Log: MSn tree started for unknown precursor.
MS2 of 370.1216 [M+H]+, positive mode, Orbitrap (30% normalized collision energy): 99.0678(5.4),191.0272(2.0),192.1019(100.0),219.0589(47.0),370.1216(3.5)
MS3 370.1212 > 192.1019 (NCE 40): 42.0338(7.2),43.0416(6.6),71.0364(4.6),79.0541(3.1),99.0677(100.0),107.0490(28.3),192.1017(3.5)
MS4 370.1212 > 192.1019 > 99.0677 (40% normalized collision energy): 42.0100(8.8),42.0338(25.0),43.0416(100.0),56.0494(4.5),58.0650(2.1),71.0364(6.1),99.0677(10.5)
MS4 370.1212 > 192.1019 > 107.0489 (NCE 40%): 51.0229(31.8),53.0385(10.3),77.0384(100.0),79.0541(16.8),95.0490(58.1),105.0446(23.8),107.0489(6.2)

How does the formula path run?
C19H20N3O3S+ -(C8H6N2OS)-> C11H14NO2+ -(C6H5O)-> C5H9NO+
C19H20N3O3S+ -(C8H6N2OS)-> C11H14NO2+ -(C4H7NO)-> C7H7O+
1. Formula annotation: C19H19N3O3S
2. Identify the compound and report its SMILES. O=c1ccc(-c2cccs2)nn1CCCNC(=O)COc1ccccc1
